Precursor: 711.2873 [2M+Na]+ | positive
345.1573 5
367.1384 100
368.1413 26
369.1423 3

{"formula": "C17H20N4O4", "instrument": "Bruker timsTOF Pro 2", "collision_energy": "40 eV", "ccs": "246.5"}
